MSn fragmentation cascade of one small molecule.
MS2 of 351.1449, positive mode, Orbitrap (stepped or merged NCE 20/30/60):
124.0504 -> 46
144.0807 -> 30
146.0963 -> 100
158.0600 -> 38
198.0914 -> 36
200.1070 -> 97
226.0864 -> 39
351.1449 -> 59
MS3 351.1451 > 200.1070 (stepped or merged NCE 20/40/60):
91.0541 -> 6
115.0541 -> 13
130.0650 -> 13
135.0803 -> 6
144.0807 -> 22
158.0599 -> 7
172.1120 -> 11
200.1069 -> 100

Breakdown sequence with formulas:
C19H19N4O3+ -(C6H5N3O2)-> C13H14NO+
In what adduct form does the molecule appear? [M+H]+
Give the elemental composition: C19H18N4O3
Annotation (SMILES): Cc1nc(-c2noc(C3CC(=O)N(c4ccc5c(c4)CCC5)C3)n2)co1
